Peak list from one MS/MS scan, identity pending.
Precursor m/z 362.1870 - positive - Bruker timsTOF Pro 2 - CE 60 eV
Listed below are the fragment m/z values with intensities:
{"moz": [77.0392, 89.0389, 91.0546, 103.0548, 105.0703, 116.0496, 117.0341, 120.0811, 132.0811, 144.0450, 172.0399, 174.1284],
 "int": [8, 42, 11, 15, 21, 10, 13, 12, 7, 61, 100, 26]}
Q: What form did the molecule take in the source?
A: [M+H]+
Q: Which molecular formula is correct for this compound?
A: C22H23N3O2
Q: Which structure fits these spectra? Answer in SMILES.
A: O=C(NC(CN1CCCC1)c1ccccc1)c1c[nH]c(=O)c2ccccc12
Q: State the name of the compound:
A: 1-oxo-N-[1-phenyl-2-(pyrrolidin-1-yl)ethyl]-1,2-dihydroisoquinoline-4-carboxamide
